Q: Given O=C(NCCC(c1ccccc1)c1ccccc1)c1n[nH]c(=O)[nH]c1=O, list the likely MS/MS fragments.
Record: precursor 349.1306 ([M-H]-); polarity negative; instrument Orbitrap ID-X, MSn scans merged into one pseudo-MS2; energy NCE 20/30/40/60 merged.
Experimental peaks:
peak 40.0191 4 "C2H2N-"
peak 41.0029 16 "C2HO-"
peak 41.9982 23 "CNO-"
peak 112.0152 23 "C3H2N3O2-"
peak 156.0816 3
peak 165.0709 14 "C13H9-"
peak 167.0865 52 "C13H11-"
peak 205.1022 80
peak 206.0975 8
peak 234.1285 7
peak 278.1190 7
peak 349.1308 100 "C19H17N4O3-"
